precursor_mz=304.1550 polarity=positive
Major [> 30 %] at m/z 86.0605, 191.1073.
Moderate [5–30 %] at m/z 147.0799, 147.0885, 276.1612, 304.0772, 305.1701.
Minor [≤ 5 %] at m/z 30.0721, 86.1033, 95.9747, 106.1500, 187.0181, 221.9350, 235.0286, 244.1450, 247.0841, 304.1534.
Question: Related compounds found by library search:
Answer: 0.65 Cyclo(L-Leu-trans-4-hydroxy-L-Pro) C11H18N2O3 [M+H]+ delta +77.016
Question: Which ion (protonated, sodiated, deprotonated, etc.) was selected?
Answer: [M+H-H2O]+
Question: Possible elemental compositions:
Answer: C17H23NO5 (+2.1 ppm), C11H24N5O4P (+5.3 ppm), C12H21F2N5O3 (-9.2 ppm); 26 CHNOPSFCl formulas within 10 ppm
Question: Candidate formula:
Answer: C17H23NO5
Question: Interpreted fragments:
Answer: 276.1612 C16H22NO3+; 247.0841 C13H13NO4+; 191.1073 C12H15O2+; 147.0885 C6H13NO3+; 147.0799 C10H11O+; 86.0605 C4H8NO+
Question: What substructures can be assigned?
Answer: carboxylic acid, amide, methoxy, benzene ring, morpholine
Question: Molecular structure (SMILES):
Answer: COc1ccc(CCCCC(=O)N2CCOCC2C(=O)O)cc1
Question: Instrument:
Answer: Bruker timsTOF Pro 2
Question: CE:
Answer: 20 eV
Question: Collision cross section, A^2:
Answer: 163.5
